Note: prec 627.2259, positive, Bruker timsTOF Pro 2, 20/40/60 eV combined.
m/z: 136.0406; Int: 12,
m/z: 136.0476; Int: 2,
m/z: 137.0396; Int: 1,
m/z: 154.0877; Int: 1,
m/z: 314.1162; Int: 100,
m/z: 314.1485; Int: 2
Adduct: [2M+H]+
Formula: C13H19N3O4S
Smiles: Cn1cc(C(=O)NC2CCCN(S(C)(=O)=O)C2)ccc1=O
